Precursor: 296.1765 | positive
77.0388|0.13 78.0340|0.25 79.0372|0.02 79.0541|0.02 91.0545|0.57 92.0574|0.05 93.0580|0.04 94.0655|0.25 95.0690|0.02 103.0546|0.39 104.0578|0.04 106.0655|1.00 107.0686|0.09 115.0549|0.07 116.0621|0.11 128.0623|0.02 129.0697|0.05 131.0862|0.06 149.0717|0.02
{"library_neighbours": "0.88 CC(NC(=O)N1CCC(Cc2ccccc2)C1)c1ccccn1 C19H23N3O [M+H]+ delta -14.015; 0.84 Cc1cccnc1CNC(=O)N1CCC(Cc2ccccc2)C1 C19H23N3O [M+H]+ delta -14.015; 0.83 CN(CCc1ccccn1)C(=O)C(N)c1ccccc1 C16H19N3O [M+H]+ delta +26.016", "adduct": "[M+H]+", "formula": "C18H21N3O", "smiles": "O=C(NCCc1ccccn1)NC1(c2ccccc2)CCC1", "instrument": "Bruker timsTOF Pro 2", "collision_energy": "60 eV", "ccs": "170.1"}
